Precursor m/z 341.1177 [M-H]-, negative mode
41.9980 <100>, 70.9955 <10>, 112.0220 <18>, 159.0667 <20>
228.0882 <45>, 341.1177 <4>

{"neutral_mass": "342.1263", "formula": "C16H18N6OS", "groups": "amide, thiazole, pyrimidine", "smiles": "Cc1nc(C)c(C(=O)NCCNc2cc(-n3cccc3)ncn2)s1", "instrument": "Orbitrap ID-X", "collision_energy": "30% (normalized)"}
